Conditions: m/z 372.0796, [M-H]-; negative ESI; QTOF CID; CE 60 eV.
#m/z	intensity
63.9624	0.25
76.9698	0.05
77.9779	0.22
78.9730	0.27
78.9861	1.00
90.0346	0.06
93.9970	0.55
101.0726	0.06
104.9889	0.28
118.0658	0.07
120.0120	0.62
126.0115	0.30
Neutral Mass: 373.0863
Formula: C15H20ClN3O4S
Smiles: CC(NS(C)(=O)=O)C(=O)N(C)C1CCN(c2ccccc2Cl)C1=O
